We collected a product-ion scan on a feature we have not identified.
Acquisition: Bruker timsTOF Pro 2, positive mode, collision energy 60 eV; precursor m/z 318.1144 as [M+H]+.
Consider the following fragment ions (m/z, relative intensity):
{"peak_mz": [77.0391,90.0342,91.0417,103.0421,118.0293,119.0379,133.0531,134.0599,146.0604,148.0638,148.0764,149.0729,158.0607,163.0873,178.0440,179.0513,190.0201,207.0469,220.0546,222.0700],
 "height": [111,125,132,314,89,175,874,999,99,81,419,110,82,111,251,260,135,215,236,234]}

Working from [M+H]+: M = 318.1144 - 1.0073 = 317.1071 Da.
We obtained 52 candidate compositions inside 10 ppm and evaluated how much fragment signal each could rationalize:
C10H16FN7O2S +0.3 ppm, 100%
C11H20N5O2PS -1.3 ppm, 100%
C13H15N7OS +3.9 ppm, 100%
C12H17ClFN5O2 +5.2 ppm, 100%
C11H17FN5O3P +5.7 ppm, 97%
Candidate C13H15N7OS preferred (+3.9 ppm, RDBE 10); candidates such as C10H16FN7O2S achieve the same coverage only with more heteroatom kinds.
Subformula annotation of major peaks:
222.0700 C10H12N3OS+, loss of C3H4N4
220.0546 C10H10N3OS+, loss of C3H6N4
178.0440 C8H8N3S+, loss of C5H8N4O
77.0391 C6H5+, loss of C7H11N7OS; phenyl
Explained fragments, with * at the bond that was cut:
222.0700 *Sc1nnc(-c2ccc(OC)cc2)n1C
220.0546 *Sc1nnc(-c2ccc(OC)cc2)n1C
77.0391 *c1ccc(*)cc1
With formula C13H15N7OS, the structure that explains the spectrum is COc1ccc(-c2nnc(SCc3nnn(C)n3)n2C)cc1.
